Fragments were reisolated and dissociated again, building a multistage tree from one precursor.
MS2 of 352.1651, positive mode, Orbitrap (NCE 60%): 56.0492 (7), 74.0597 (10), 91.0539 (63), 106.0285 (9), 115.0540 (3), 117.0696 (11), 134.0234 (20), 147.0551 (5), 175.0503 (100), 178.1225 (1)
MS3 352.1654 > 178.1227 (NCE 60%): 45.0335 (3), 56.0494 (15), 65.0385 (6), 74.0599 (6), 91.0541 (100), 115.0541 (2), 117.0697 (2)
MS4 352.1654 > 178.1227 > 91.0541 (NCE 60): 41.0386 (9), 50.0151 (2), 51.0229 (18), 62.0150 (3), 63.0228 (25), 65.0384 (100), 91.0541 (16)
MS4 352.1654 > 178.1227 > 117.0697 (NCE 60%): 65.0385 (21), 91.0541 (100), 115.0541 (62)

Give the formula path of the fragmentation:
C20H22N3O3+ -(C9H6N2O2)-> C11H16NO+ -(C4H9NO)-> C7H7+
C20H22N3O3+ -(C9H6N2O2)-> C11H16NO+ -(C2H7NO)-> C9H9+
How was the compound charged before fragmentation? [M+H]+
Neutral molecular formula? C20H21N3O3
Please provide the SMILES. Cc1nc2cc(NC(=O)N3CCOC(Cc4ccccc4)C3)ccc2o1
